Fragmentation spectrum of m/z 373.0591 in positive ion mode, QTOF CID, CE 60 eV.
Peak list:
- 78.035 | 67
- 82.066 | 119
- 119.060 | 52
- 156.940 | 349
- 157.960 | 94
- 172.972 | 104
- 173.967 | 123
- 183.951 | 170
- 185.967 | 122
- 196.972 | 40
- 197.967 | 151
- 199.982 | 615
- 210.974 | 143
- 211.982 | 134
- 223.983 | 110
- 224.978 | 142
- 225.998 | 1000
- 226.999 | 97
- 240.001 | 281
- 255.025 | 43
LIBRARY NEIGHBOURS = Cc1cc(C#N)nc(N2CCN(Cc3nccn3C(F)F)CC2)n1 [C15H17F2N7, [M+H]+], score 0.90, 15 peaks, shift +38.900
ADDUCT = [M+H]+
FORMULA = C13H15BrF2N6
GROUPS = tertiary amine, piperazine, imidazole, pyrimidine, aryl bromide
SMILES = FC(F)n1ccnc1CN1CCN(c2ncc(Br)cn2)CC1
